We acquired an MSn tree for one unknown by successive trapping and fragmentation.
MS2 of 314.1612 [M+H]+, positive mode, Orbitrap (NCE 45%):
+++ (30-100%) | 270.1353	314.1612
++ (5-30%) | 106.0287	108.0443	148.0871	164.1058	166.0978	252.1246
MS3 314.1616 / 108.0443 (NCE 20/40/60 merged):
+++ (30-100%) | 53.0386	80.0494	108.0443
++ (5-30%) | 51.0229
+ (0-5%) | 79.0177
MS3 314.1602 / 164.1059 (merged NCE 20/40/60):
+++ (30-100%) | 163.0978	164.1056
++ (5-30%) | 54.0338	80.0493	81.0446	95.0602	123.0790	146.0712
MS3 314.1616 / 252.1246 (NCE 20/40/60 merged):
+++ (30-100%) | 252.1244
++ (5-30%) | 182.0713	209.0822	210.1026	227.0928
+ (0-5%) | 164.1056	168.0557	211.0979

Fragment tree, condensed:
C16H20N5O2+, minus C10H14N4O gives C6H6NO+
C16H20N5O2+, minus C8H8NO2 gives C8H12N4+
C16H20N5O2+, minus C2H6O2 gives C14H14N5+
1. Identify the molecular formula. C16H19N5O2
2. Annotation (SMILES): C(=O)(Nc1c(C)nc(N2CCOCC2)nc1C)c1ccncc1
